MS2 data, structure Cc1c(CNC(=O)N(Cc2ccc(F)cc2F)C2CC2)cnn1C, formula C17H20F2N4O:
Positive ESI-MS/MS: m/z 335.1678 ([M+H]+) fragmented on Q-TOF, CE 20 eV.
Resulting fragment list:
pic 97.0765 intensité 78 / pic 109.0765 intensité 27 / pic 127.0358 intensité 20 / pic 152.0821 intensité 47 / pic 184.0935 intensité 8 / pic 210.0731 intensité 3 / pic 335.1683 intensité 100
CCS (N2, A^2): 178.9
